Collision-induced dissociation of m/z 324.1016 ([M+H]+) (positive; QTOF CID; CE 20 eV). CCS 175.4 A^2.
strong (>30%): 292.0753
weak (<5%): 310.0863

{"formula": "C14H17N3O4S", "fragments": "310.0863 C13H16N3O4S+, 292.0753 C13H14N3O3S+", "neutral_losses": "CH4O (methanol) to 292.0753", "groups": "ester, methoxy, sulfonamide, benzene ring, pyrazole", "smiles": "COC(=O)c1cc(NS(=O)(=O)c2ccc(C)c(C)c2)n(C)n1"}
